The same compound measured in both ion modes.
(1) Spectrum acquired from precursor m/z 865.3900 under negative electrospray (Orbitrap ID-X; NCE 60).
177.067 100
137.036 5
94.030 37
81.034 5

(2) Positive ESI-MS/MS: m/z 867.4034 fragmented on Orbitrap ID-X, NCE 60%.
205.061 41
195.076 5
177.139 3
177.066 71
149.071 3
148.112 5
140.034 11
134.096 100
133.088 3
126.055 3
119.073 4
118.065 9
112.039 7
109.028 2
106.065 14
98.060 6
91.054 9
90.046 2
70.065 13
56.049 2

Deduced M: 866.3973 from 865.3900 as [M-H]-, 866.3961 from 867.4034 as [M+H]+.
1. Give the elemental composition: C45H54N8O10
2. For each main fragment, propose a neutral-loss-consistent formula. from the [M+H]+ precursor, 134.096 C9H12N+; 119.073 C8H9N+; 118.065 C8H8N+; 91.054 C7H7+; 70.065 C4H8N+
3. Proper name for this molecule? Pristinamycin IA
4. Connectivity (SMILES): CCC1NC(=O)C(NC(=O)c2ncccc2O)C(C)OC(=O)C(c2ccccc2)NC(=O)C2CC(=O)CCN2C(=O)C(Cc2ccc(N(C)C)cc2)N(C)C(=O)C2CCCN2C1=O
